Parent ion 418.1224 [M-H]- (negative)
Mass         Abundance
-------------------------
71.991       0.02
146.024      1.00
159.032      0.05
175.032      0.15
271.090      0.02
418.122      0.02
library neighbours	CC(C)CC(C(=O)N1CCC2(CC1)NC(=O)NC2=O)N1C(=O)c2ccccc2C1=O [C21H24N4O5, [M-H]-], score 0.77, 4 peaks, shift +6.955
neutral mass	419.1304
formula	C23H21N3O3S
name	2-(1,3-dioxo-1,3-dihydro-2H-isoindol-2-yl)-4-methyl-N-(4-phenyl-1,3-thiazol-2-yl)pentanamide
smiles	CC(C)CC(C(=O)Nc1nc(-c2ccccc2)cs1)N1C(=O)c2ccccc2C1=O
instrument	Orbitrap ID-X
collision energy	45% (normalized)
